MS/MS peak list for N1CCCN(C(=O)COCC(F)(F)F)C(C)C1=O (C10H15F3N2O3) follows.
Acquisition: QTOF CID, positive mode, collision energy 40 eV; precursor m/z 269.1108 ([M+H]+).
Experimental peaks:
above 30% of base peak | 113.0216 [C3H4F3O+],142.0485 [C4H7F3NO+],198.0745 [C7H11F3NO2+]
5-30% | 170.0435 [C5H7F3NO2+]
below 5% | 83.0114 [C2H2F3+]
